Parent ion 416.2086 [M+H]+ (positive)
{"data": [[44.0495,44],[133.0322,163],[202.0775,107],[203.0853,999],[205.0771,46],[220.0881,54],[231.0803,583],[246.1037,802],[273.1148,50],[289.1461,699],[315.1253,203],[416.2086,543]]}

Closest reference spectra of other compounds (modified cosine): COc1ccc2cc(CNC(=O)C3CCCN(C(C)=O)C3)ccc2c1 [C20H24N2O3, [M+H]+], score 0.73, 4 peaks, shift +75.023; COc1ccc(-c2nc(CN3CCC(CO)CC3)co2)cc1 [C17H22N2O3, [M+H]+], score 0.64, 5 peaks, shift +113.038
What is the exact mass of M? 415.2020
Give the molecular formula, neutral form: C21H26FN5O3
Parent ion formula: C21H27FN5O3+
Top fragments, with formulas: 315.1253 C16H16FN4O2+; 289.1461 C15H18FN4O+; 273.1148 C14H14FN4O+; 246.1037 C13H13FN3O+; 220.0881 C11H11FN3O+; 205.0771 C11H10FN2O+; 202.0775 C11H9FN3+; 44.0495 C2H6N+
Putative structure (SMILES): COc1ccc(-c2ncnc(N3CCN(C(=O)NC4CCOCC4)CC3)c2F)cc1
Which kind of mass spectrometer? Orbitrap ID-X, MSn scans merged into one pseudo-MS2
Which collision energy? stepped or merged NCE 20/40/45/60
